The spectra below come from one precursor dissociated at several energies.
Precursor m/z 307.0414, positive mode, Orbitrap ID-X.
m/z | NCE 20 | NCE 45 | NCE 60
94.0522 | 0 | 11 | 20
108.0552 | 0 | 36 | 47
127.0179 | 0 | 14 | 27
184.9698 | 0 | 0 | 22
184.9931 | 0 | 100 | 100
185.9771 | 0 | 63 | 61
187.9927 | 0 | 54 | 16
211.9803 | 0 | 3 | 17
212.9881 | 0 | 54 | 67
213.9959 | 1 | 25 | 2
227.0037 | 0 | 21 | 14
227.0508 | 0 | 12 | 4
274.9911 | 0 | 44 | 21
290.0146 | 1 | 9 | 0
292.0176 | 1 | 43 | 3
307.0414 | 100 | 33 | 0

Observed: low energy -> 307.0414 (C13H12ClN4OS+) base peak; high energy -> 184.9931 (C7H6ClN2S+) base peak.
Question: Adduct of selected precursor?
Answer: [M+H]+
Question: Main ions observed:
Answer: 292.0176 C12H9ClN4OS+, 274.9911 C12H6ClN3OS+, 227.0037 C9H8ClN2OS+, 213.9959 C8H7ClN2OS+, 212.9881 C8H6ClN2OS+, 211.9803 C8H5ClN2OS+, 185.9771 C7H5ClNOS+, 184.9931 C7H6ClN2S+
Question: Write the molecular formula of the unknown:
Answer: C13H11ClN4OS
Question: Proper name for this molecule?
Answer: 7-chloro-4-methoxy-N-[(pyrimidin-2-yl)methyl]-1,3-benzothiazol-2-amine
Question: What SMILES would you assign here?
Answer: COc1ccc(Cl)c2sc(NCc3ncccn3)nc12
